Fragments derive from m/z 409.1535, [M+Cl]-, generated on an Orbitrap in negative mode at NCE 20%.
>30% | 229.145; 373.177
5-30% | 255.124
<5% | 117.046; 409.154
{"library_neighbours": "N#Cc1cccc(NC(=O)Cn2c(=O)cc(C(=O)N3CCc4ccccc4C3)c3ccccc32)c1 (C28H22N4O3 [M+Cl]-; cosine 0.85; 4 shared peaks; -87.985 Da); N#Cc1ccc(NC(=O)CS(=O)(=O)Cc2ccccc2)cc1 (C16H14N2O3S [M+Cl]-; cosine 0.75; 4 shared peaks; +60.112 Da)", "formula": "C21H22N6O", "precursor_ion": "C21H22ClN6O-", "smiles": "CN1CCC(NC(=O)Nc2ccc(C#N)cc2)CC1c1nc2ccccc2[nH]1", "name": "Glasdegib"}
